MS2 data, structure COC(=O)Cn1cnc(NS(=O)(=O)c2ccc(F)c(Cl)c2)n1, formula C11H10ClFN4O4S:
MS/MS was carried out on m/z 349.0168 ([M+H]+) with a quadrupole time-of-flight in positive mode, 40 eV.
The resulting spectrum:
70.040=0.04 [C2H4N3+] 97.051=0.81 [C3H5N4+] 128.990=0.17 [C6H3ClF+] 156.065=1.00 156.997=0.06 184.007=0.09 192.953=0.49 [C6H3ClFO2S+] 223.018=0.05 248.071=0.19 261.986=0.08 283.040=0.12 349.019=0.03 [C11H11ClFN4O4S+]
